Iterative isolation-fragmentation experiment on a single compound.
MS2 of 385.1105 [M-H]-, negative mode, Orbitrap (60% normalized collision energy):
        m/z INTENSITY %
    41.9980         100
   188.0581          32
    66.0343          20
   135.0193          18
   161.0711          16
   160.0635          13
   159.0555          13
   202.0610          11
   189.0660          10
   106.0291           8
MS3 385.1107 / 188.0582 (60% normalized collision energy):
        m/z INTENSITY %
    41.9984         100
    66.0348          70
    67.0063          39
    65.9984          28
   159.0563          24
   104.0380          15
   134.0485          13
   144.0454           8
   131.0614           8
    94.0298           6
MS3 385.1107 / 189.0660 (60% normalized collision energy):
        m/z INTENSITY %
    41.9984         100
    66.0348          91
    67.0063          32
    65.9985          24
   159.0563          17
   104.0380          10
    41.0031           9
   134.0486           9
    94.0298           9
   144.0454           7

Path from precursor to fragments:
C19H15F2N4O3-, minus C9H7F2N2O gives C10H8N2O2-
FORMULA: C19H16F2N4O3
SMILES: O=C(Cn1cc(-c2nc(C3CC3)no2)ccc1=O)NCc1ccc(F)cc1F
